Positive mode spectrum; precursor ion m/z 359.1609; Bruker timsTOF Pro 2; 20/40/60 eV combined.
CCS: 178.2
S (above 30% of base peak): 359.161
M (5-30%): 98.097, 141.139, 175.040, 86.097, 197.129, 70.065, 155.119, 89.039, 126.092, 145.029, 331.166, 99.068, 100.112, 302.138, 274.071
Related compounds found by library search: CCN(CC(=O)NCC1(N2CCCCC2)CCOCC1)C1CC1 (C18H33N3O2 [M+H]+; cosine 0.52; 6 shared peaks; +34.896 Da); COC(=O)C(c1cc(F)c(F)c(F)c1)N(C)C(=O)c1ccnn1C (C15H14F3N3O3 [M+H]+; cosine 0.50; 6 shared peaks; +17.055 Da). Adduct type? [M+H]+. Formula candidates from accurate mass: C15H29F2O3PS (-1.9 ppm), C19H22N2O5 (+2.1 ppm), C22H27ClS (+4.0 ppm), C15H32FO2PS2 (-8.1 ppm); 73 CHNOPSFCl formulas within 10 ppm. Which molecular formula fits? C19H22N2O5. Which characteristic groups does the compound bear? amide; lactam; benzene ring. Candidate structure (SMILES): CCCN1CCCN(C(=O)COc2ccc3ccc(=O)oc3c2)CC1=O.
